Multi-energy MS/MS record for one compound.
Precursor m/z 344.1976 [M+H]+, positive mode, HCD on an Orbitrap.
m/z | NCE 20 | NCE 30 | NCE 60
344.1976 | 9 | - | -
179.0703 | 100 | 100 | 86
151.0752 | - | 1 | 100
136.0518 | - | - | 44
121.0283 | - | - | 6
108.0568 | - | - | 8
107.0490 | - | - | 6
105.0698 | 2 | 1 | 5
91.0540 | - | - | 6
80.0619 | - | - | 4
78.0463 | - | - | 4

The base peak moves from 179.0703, C10H11O3+, at the lowest energy to 151.0752, C9H11O2+, at the highest.
FORMULA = C19H25N3O3
SMILES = COc1cc(C)c(C(=O)N2CCCC2c2c(C)n[nH]c2C)cc1OC
